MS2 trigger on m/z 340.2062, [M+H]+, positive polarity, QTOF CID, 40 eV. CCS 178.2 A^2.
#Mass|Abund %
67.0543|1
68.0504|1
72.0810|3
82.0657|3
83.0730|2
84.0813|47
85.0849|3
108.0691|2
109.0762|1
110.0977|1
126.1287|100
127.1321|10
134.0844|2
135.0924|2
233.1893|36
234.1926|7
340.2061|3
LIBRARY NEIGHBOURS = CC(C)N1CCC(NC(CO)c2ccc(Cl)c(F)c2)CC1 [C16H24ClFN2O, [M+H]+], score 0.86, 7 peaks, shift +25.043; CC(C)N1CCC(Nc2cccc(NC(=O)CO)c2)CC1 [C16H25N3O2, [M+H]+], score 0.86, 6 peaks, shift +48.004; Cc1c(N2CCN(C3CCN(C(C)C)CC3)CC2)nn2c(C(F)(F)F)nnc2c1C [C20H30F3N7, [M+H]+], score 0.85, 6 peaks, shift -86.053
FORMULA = C17H29N3O2S
PRECURSOR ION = C17H30N3O2S+
FRAGMENTS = 126.1287 C8H16N+, 84.0813 C5H10N+
DIAGNOSTIC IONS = 84.0813 = tetrahydropyridinium (piperidine type)
GROUPS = tertiary amine; aniline nitrogen; sulfonamide; benzene ring; piperidine
SMILES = CCCS(=O)(=O)Nc1cccc(NC2CCN(C(C)C)CC2)c1
